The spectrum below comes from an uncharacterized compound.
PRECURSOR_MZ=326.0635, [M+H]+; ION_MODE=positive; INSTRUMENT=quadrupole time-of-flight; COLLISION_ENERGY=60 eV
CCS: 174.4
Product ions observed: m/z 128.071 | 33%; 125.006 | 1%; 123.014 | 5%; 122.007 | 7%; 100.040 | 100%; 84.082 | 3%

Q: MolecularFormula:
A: C13H15N3O3S2
Q: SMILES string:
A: C(CCN1CCOC1=O)Sc1nnc(-c2sccc2C)o1
Q: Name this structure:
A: 3-(3-{[5-(3-methylthiophen-2-yl)-1,3,4-oxadiazol-2-yl]sulfanyl}propyl)-1,3-oxazolidin-2-one
